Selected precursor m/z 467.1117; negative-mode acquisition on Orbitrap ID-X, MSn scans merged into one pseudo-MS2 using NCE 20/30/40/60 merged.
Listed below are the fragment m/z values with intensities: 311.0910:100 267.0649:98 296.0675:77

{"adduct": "[M+Cl]-", "formula": "C22H24O9", "class": "Anthracenes", "np_class": "Polyketides / Polycyclic aromatic polyketides / Anthraquinones and anthrones", "smiles": "COc1c(O)ccc2c1C(=O)c1c(O)cc(C)cc1C2C1OC(CO)C(O)C(O)C1O", "name": "Homonataloin B"}
